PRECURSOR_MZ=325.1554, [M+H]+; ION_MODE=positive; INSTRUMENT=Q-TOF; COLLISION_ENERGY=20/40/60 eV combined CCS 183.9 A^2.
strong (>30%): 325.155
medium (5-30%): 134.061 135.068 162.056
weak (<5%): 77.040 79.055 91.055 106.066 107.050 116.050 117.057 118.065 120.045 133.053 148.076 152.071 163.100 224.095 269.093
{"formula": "C19H20N2O3", "smiles": "C1CC1c1cc(C(=O)Nc2ccc3c(c2)CC(C)(C)O3)cc(=O)[nH]1"}
